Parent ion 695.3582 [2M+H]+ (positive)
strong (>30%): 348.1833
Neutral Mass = 347.1746
Formula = C20H21N5O
Fragments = 348.1833 C20H22N5O+
Instrument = Bruker timsTOF Pro 2
Collision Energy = 40 eV
Ccs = 269.5
